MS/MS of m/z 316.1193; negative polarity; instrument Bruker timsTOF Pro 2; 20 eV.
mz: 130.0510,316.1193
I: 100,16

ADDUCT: [M-H]-
CANDIDATE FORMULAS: C17H19NO5 (+0.8 ppm), C10H24FN3O3S2 (+7.1 ppm), C10H19F4N5S (-9.9 ppm); 46 CHNOPSFCl formulas within 10 ppm
FORMULA: C17H19NO5
FRAGMENTS: 130.0510 C5H8NO3-
SMILES: Cc1ccc2c(CC(=O)N3CCOC(C(=O)O)C3)coc2c1C
